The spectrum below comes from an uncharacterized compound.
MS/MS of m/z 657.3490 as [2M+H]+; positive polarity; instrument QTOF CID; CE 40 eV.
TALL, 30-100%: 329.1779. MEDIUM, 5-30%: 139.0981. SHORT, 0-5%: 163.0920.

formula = C18H21FN4O
groups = amide; benzene ring; aryl fluoride
smiles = C(=O)(NCc1nncn1C1CC1)C1(c2cccc(F)c2)CCCC1
